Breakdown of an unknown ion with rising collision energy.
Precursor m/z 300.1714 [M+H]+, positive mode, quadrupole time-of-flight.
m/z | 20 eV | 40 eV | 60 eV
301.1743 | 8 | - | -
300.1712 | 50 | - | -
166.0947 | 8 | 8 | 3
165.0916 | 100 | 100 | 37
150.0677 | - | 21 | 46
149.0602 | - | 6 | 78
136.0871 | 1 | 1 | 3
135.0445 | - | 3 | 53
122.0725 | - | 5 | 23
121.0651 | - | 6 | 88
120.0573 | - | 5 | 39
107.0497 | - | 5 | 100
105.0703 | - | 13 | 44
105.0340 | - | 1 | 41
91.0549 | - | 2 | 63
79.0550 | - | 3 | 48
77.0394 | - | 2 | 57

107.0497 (C7H7O+) becomes the base peak at high energy, while 165.0916 (C10H13O2+) holds that role at low energy.
- Fragment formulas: 165.0916 C10H13O2+, 149.0602 C9H9O2+, 135.0445 C8H7O2+, 122.0725 C6H8N3+, 121.0651 C8H9O+, 120.0573 C6H6N3+, 107.0497 C7H7O+, 105.0703 C8H9+
- Deduce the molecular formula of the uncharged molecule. C17H21N3O2
- What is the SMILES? N(Cc1ccc(OC)c(OC)c1C)c1ncnc2c1CCC2
